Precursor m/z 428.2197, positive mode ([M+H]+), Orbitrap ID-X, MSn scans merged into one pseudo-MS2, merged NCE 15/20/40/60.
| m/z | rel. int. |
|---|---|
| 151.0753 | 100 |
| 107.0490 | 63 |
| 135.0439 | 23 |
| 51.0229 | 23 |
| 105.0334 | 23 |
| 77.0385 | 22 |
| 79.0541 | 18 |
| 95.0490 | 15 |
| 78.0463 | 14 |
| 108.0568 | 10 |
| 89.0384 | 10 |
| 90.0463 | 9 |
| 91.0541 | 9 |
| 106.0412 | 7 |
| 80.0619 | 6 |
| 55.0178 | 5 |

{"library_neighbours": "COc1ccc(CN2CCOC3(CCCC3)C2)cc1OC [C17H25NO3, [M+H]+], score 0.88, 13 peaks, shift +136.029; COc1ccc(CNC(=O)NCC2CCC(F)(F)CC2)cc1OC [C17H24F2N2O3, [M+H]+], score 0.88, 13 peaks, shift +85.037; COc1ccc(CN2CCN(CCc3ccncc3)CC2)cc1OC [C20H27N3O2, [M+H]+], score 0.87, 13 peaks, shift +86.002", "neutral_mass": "427.2107", "formula": "C23H29N3O5", "groups": "lactam, methoxy, urea, benzene ring", "smiles": "CCOc1ccc(N2CC(CNC(=O)NCc3ccc(OC)c(OC)c3)CC2=O)cc1"}
